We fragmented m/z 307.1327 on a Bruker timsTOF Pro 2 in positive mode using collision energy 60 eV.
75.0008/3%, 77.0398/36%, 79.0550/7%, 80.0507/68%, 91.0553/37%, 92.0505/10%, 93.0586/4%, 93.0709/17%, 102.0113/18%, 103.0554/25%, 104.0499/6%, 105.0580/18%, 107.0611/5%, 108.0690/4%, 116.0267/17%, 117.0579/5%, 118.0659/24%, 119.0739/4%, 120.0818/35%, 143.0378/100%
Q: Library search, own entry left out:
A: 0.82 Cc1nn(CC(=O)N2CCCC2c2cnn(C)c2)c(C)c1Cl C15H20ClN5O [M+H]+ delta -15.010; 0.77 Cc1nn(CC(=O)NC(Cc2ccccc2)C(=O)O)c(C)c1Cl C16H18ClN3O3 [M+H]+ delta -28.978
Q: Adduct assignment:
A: [M+H]+
Q: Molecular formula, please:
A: C15H19ClN4O
Q: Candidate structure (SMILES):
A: Cc1nn(CC(=O)N2CCCC2c2ccc[nH]2)c(C)c1Cl
Q: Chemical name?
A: 2-(4-chloro-3,5-dimethyl-1H-pyrazol-1-yl)-1-[2-(1H-pyrrol-2-yl)pyrrolidin-1-yl]ethan-1-one
